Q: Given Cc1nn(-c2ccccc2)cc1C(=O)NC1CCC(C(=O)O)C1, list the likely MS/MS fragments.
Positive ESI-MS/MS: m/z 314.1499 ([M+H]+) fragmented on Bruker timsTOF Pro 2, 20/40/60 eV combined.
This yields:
77.0392; 40 / 89.0388; 22 / 116.0503; 78 / 128.0627; 24 / 142.0551; 25
144.0450; 103 / 159.0924; 61 / 185.0721; 1000 / 203.0821; 27 / 314.1513; 497
